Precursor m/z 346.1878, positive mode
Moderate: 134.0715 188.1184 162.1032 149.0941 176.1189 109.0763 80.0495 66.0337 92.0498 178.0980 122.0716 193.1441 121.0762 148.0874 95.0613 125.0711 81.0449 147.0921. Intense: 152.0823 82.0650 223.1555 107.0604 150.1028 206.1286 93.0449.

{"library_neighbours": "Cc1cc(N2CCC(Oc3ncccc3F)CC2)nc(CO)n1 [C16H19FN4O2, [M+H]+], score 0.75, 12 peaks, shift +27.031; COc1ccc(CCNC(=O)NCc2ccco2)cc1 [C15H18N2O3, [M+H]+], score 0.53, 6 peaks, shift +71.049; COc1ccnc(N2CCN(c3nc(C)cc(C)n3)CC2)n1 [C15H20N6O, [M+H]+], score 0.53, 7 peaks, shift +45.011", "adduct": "[M+H]+", "formula": "C17H23N5O3", "precursor_ion": "C17H24N5O3+", "fragments": "223.1555 C11H19N4O+, 152.0823 C7H10N3O+, 82.0650 C5H8N+", "groups": "amide, alcohol, piperidine, pyrimidine", "smiles": "c1(N2CCC(NC(=O)c3cnoc3CC)CC2)cc(C)nc(CO)n1", "instrument": "Bruker timsTOF Pro 2", "collision_energy": "60 eV", "ccs": "183.5"}
